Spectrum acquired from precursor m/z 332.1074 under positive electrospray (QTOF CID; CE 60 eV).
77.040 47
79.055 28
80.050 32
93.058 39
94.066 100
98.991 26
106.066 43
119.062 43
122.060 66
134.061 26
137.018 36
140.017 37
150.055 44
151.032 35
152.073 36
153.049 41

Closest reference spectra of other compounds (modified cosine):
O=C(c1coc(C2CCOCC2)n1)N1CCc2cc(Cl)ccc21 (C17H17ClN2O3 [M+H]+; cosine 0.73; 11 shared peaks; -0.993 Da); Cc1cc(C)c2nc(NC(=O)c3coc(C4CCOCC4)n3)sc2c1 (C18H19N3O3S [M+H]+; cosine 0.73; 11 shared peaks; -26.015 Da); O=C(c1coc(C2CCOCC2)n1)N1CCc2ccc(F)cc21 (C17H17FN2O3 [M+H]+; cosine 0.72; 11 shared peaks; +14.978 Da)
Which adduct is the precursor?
[M+H]+
What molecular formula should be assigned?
C16H17N3O3S
Which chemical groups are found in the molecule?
amide; thioether; pyridine
Write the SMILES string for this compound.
O=C(c1coc(C2CCOCC2)n1)N1CCSc2ncccc21
